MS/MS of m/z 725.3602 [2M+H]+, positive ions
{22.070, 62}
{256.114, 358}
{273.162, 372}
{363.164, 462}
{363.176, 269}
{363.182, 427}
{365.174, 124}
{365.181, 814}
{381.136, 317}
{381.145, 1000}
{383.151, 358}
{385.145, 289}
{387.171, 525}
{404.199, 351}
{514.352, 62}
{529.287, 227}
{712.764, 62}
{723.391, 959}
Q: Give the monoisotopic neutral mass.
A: 362.1761
Q: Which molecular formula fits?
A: C20H27ClN2O2
Q: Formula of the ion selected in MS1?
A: C40H55Cl2N4O4+
Q: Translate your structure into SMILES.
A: O=C(CCc1ccccc1Cl)NC1CCN(C(=O)C2CCCCC2)C1
Q: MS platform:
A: Bruker timsTOF Pro 2
Q: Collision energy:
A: 20 eV
Q: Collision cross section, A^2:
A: 257.9
